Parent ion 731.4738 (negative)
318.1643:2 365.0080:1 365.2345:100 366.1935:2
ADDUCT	[2M-H]-
FORMULA	C22H30N4O
RDBE	10
SMILES	c1cccc(CN2CCC(C)(C(=O)N3CCCC(c4ccn[nH]4)C3)CC2)c1
INSTRUMENT	Bruker timsTOF Pro 2
COLLISION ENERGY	40 eV
